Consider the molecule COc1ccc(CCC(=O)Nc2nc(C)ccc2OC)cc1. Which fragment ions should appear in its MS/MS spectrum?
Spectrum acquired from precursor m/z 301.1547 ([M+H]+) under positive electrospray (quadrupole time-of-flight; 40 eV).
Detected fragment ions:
92.050, 6; 95.061, 2; 121.065, 52; 124.064, 69; 135.081, 2; 139.087, 100; 145.066, 2
